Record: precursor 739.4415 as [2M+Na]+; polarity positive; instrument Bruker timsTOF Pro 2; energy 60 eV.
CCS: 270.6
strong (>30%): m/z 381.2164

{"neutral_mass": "358.2256", "formula": "C21H30N2O3"}
